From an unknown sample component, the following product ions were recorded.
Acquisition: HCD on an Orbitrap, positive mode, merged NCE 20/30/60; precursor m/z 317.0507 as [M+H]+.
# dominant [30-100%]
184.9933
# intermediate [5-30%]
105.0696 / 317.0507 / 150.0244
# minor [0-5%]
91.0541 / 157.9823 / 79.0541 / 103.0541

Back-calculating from [M+H]+, 317.0507 - 1.0073 yields a neutral mass of 316.0434 Da.
The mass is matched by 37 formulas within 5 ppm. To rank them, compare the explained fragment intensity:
C15H13N2O2PS -0.4 ppm, 100%
C9H12F3N2O5P -0.5 ppm, 100%
C16H13ClN2OS -0.9 ppm, 100%
C17H8N4OS +4.9 ppm, 100%
While C16H13ClN2OS and C17H8N4OS explain an equal share of the peaks, the assignment goes to C16H13ClN2OS (-0.9 ppm, RDBE 11).
The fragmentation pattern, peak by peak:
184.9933 C7H6ClN2S+, loss of C9H8O
150.0244 C7H6N2S+, loss of C9H8ClO
105.0696 C8H9+, loss of C8H5ClN2OS
91.0541 C7H7+, loss of C9H7ClN2OS; benzyl/tropylium
Cleaved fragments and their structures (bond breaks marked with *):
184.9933 *Nc1nc2ccc(Cl)cc2s1
150.0244 *Nc1nc2ccc(*)cc2s1
105.0696 *CCc1ccccc1
91.0541 *Cc1ccccc1
Verdict: N-(6-chloro-1,3-benzothiazol-2-yl)-3-phenylpropanamide, formula C16H13ClN2OS, SMILES c1ccccc1CCC(=O)Nc1nc2ccc(Cl)cc2s1.
